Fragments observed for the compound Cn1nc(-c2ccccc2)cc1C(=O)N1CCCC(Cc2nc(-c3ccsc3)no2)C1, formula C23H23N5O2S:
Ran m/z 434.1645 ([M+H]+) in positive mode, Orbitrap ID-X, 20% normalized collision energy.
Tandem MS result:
| Mass | intensity |
| :-: | :-: |
| 150.995 | 5 |
| 185.071 | 23 |
| 276.080 | 5 |
| 434.165 | 100 |
